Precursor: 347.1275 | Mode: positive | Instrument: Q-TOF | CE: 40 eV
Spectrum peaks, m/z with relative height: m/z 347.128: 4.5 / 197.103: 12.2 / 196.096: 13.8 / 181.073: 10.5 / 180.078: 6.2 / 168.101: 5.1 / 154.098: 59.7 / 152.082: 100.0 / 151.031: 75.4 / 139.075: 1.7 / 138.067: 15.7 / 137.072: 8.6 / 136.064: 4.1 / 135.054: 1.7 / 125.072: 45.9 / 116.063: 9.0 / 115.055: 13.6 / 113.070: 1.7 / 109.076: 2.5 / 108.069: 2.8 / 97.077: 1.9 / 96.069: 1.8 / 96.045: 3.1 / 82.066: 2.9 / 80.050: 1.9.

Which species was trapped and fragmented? [M+H]+. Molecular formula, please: C17H19ClN4O2. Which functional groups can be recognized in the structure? phenol; urea; benzene ring; pyrazole; aryl chloride. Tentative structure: Cn1nc(O)c2c1CN(C(=O)NC1CCc3cc(Cl)ccc31)CC2.
